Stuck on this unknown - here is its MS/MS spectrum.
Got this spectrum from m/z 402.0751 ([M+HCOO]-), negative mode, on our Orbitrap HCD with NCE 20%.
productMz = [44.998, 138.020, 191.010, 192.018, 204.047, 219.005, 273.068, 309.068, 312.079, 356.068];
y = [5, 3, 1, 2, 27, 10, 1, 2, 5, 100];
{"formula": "C17H12FN3O5", "groups": "amide, nitro, benzene ring, aryl fluoride", "smiles": "O=C(Cn1c(=O)oc2cc([N+](=O)[O-])ccc21)N1CCc2ccc(F)cc21"}
